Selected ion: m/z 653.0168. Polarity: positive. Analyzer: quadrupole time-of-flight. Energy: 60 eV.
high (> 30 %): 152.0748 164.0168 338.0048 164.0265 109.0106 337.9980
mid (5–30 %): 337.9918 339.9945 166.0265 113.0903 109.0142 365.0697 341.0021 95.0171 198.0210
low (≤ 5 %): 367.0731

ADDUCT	[2M+Na]+
FORMULA	C14H9N3O2S2
GROUPS	thiophene; pyrimidine
SMILES	O=c1c2sccc2ncn1Cc1ncc(-c2cccs2)o1
